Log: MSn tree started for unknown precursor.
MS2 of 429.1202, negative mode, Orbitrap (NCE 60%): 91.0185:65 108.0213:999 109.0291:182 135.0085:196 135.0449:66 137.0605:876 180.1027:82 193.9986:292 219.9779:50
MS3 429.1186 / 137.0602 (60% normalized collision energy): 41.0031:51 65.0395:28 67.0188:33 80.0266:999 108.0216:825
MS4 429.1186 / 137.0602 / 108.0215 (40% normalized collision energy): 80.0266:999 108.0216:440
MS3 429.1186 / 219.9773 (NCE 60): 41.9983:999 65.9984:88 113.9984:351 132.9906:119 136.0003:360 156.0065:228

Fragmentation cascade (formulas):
C20H21ClF3N2O3-, minus C12H12ClF3N2O gives C8H9O2-, minus C2H5 gives C6H4O2-
C20H21ClF3N2O3-, minus C12H19NO2 gives C8H2ClF3NO-
adduct: [M-H]-
formula: C20H22ClF3N2O3
smiles: CCOc1cccc(OCCN(C)C)c1C(=O)Nc1ccc(Cl)c(C(F)(F)F)c1
